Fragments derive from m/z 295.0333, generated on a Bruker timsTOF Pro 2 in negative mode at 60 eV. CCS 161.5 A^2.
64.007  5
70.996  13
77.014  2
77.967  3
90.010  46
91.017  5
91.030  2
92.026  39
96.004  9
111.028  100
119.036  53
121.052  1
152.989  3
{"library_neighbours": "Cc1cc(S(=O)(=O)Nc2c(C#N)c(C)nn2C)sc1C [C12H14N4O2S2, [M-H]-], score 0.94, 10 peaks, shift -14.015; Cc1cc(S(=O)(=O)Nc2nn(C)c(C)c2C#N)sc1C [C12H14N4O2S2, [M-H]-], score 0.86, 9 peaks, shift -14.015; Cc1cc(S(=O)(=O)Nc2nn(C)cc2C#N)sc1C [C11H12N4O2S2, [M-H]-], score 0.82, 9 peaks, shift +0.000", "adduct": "[M-H]-", "candidate_formulas": "C11H12N4O2S2 (+1.4 ppm), C8H14Cl2N6S (+9.5 ppm), C9H11F3N4S2 (+9.6 ppm); 69 CHNOPSFCl formulas within 10 ppm", "formula": "C11H12N4O2S2", "fragments": "119.036 C5H3N4-, 111.028 C6H7S-, 96.004 C5H4S-, 92.026 C4H2N3-, 90.010 C4N3-", "name": "N-(4-cyano-1-methyl-1H-pyrazol-5-yl)-4,5-dimethylthiophene-2-sulfonamide", "smiles": "Cc1cc(S(=O)(=O)Nc2c(C#N)cnn2C)sc1C"}
